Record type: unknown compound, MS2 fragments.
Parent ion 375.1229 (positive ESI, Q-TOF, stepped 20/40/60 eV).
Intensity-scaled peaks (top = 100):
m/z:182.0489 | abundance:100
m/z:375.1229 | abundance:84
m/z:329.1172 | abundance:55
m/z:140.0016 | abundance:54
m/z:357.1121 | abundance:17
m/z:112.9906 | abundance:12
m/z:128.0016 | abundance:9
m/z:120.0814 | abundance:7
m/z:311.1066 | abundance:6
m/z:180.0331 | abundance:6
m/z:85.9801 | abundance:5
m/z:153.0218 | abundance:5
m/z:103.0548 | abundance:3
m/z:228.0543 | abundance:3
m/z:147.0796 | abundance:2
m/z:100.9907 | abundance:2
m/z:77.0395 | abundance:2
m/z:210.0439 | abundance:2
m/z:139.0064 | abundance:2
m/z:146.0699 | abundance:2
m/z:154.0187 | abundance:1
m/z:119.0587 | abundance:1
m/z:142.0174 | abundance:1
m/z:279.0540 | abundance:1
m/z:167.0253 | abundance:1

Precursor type [M+H]+; M(neutral) = 375.1229 - 1.0073 = 374.1156 Da.
Considering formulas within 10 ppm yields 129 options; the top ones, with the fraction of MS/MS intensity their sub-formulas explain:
C15H20ClFN4O4 -0.2 ppm, 99%
C14H20FN4O5P +0.2 ppm, 100%
C18H19ClN4O3 +2.8 ppm, 100%
Candidate C18H19ClN4O3 preferred (+2.8 ppm, RDBE 11); candidates such as C14H20FN4O5P achieve the same coverage only with more heteroatom kinds.
Assign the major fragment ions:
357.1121 C18H18ClN4O2+, loss of water (H2O)
329.1172 C17H18ClN4O+, loss of formic acid (or H2O + CO) (CH2O2)
182.0489 C8H9ClN3+, loss of C10H11NO3
140.0016 C5H3ClN3+, loss of C13H17NO3
112.9906 C4H2ClN2+, loss of C14H18N2O3
Compound: CC(C(=O)O)c1cccc(NC(=O)c2nc(N3CCCC3)ncc2Cl)c1; Formula: C18H19ClN4O3
